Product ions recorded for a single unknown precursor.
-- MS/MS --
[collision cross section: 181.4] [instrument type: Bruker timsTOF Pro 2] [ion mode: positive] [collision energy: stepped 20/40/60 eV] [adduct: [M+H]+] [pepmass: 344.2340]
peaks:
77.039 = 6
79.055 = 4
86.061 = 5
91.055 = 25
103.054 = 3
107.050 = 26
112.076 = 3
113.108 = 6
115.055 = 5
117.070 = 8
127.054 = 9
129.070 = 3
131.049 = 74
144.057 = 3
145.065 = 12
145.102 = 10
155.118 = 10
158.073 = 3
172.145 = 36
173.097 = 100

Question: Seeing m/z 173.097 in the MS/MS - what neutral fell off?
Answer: C8H17N3O
Question: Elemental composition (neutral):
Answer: C20H29N3O2
Question: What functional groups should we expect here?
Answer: amide, secondary amine, tertiary amine, benzene ring, piperazine
Question: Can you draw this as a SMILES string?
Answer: CC(=O)N1CCN(CCNC2CC3(CCC3)Oc3ccccc32)CC1
